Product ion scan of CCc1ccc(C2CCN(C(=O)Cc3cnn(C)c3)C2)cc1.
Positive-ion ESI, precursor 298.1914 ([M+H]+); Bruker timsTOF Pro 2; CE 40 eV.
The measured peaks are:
intense (above 30% of base peak): m/z 95.0607 [C5H7N2+]
moderate (5-30%): m/z 91.0545 [C7H7+] 117.0705 [C9H9+] 119.0858 [C9H11+] 123.0559 [C6H7N2O+] 131.0862 [C10H11+] 159.1174 [C12H15+] 176.1441 [C12H18N+]
CCS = 184.6
